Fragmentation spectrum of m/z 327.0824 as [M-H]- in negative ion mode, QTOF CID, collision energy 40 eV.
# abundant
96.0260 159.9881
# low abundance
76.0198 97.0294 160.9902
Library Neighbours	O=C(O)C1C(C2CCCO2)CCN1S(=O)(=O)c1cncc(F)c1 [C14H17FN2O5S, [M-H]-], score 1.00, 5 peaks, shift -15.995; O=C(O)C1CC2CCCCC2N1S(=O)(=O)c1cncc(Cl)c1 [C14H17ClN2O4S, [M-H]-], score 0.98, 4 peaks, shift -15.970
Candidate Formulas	C14H17FN2O4S (+1.1 ppm), C18H9FN6 (+7.3 ppm), C10H13FN8O2S (+9.3 ppm); 77 CHNOPSFCl formulas within 10 ppm
Formula	C14H17FN2O4S
Fragments	159.9881 C5H3FNO2S-; 96.0260 C5H3FN-
Smiles	O=C(O)C1CC2CCCCC2N1S(=O)(=O)c1cncc(F)c1
Name	1-[(5-fluoropyridin-3-yl)sulfonyl]-octahydro-1H-indole-2-carboxylic acid
